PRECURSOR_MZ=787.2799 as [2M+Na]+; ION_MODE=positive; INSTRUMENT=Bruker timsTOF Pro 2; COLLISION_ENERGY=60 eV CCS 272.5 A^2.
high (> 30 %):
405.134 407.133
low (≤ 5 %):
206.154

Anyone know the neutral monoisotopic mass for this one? 382.1448. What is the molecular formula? C22H23ClN2O2. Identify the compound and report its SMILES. O=C(c1[nH]c2ccccc2c1Cl)N1CCCC(CO)(Cc2ccccc2)C1.
